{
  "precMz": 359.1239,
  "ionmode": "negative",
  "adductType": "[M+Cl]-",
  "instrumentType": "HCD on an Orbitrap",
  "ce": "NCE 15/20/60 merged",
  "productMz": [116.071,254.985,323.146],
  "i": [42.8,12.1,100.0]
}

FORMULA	C13H20N6O4
NEUTRAL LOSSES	ClH (hydrogen chloride) to 323.146
CLASS	Carboxylic acids and derivatives / Amino acids, peptides, and analogues
NAME	Valacyclovir
SMILES	C(COCn1cnc2c(=O)nc(N)[nH]c21)OC(=O)C(N)C(C)C
